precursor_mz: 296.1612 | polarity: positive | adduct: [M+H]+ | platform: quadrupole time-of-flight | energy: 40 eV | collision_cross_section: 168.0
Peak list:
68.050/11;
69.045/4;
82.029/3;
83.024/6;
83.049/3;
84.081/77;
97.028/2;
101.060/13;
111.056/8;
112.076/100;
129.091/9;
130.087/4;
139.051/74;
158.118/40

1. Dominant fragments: 158.118 C8H16NO2+, 139.051 C6H7N2O2+, 129.091 C7H13O2+, 112.076 C6H10NO+, 111.056 C5H7N2O+, 101.060 C5H9O2+, 84.081 C5H10N+, 68.050 C4H6N+
2. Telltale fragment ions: 84.081 = tetrahydropyridinium (piperidine type)
3. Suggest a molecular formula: C14H21N3O4
4. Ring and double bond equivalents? 6
5. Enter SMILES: CCOC(=O)C1CCCN(C(=O)CCc2nc(C)no2)C1
